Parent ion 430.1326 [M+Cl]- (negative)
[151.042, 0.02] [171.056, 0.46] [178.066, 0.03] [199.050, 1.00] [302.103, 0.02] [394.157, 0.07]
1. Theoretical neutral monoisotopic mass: 395.1645
2. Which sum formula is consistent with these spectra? C22H22FN3O3
3. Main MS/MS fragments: 394.157 C22H21FN3O3-; 199.050 C11H7N2O2-; 171.056 C10H7N2O-
4. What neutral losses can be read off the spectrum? ClH (hydrogen chloride) to 394.157
5. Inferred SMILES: COc1ccc(C2CCCN2C(=O)CCc2nc3ccccc3c(=O)[nH]2)cc1F
6. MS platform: Bruker timsTOF Pro 2
7. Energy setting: 40 eV
8. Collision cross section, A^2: 284.0
